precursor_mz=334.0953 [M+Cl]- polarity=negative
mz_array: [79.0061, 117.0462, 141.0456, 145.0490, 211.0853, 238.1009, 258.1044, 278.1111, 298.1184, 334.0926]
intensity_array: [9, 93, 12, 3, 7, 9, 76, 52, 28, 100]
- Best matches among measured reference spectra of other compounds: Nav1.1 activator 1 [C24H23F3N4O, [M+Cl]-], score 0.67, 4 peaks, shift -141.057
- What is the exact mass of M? 299.1245
- Candidate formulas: C9H22FN5OS2 (+3.1 ppm), C14H16F3N3O (+4.5 ppm), C12H13N9O (+5.3 ppm), C9H23ClN5O2P (-6.3 ppm), C17H15F2N3 (+8.3 ppm); 33 CHNOPSFCl formulas within 10 ppm
- Formula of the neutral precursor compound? C14H16F3N3O
- Assign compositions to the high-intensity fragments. 298.1184 C14H15F3N3O-, 278.1111 C14H14F2N3O-, 258.1044 C14H13FN3O-, 238.1009 C14H12N3O-, 145.0490 C7H7F2O-, 117.0462 C7H5N2-
- Which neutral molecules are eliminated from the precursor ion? ClH (hydrogen chloride) to 298.1184
- Give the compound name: N-[3-(1H-1,3-benzodiazol-1-yl)propyl]-4,4,4-trifluorobutanamide
- SMILES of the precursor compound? c12ccccc1ncn2CCCNC(=O)CCC(F)(F)F
- MS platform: Bruker timsTOF Pro 2
- Collision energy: stepped 20/40/60 eV
- Collision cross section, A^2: 174.8
